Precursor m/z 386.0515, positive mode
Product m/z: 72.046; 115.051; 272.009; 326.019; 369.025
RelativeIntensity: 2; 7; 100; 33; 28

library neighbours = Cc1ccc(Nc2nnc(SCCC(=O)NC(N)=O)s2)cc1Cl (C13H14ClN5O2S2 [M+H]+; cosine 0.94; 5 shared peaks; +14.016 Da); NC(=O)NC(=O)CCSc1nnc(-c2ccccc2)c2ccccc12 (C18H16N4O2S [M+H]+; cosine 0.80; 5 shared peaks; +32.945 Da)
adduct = [M+H]+
neutral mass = 385.0434
formula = C14H16ClN5O2S2
precursor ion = C14H17ClN5O2S2+
fragments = 369.025 C14H14ClN4O2S2+, 326.019 C13H13ClN3OS2+, 272.009 C10H11ClN3S2+, 115.051 C4H7N2O2+
smiles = Cc1cc(C)c(Nc2nnc(SCCC(=O)NC(N)=O)s2)c(Cl)c1
instrument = Bruker timsTOF Pro 2
collision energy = 20 eV
ccs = 187.0
